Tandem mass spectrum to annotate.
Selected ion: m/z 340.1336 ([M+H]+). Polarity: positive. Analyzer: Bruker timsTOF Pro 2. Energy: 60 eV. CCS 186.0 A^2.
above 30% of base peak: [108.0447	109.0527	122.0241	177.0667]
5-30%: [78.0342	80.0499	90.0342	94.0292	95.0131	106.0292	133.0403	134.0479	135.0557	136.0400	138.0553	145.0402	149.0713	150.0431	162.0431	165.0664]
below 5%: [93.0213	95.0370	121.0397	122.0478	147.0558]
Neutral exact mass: 339.1253
Report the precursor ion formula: C15H22N3O4S+
Fragmentation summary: 177.0667 C9H9N2O2+, 109.0527 C6H7NO+, 108.0447 C6H6NO+
Peak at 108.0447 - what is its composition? C6H6NO+
Loss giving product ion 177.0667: C6H13NO2S
From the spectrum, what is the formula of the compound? C15H21N3O4S
How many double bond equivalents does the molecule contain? 7
Groups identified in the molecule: amide, methoxy, sulfonamide, pyridine
Please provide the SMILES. C1CCCC1NS(=O)(=O)C1CN(C(=O)c2ccc(OC)nc2)C1
Library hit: N-cyclopentyl-1-(6-methoxypyridine-3-carbonyl)azetidine-3-sulfonamide
